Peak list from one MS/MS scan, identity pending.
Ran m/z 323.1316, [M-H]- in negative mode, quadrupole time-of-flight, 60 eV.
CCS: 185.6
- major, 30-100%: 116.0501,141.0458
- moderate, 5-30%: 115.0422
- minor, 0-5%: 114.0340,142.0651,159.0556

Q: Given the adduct [M-H]-, what is the neutral mass? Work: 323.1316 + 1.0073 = 324.1389 Da.
Accurate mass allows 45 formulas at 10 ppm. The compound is C18H17FN4O (+0.7 ppm, 12 rings plus double bonds).
Proposed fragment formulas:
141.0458 C9H5N2-, loss of C9H11FN2O
116.0501 C8H6N-, loss of C10H10FN3O
114.0340 C8H4N-, loss of C10H12FN3O
What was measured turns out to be c1c(C(=O)NC2CCN(c3ncccc3F)C2)ccc2[nH]ccc12, i.e. C18H17FN4O.
